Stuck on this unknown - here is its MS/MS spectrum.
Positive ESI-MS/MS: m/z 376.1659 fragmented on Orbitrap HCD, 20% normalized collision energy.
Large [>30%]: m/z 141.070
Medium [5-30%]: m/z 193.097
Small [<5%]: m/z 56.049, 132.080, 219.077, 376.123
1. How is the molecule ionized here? [M+H]+
2. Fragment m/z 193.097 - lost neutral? C12H9NO
3. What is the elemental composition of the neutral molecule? C22H21N3O3
4. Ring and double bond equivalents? 14
5. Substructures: urea, carbamate, benzene ring
6. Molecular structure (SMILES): O=C(NCc1cccc2ccccc12)NCC1CN(c2ccccc2)C(=O)O1
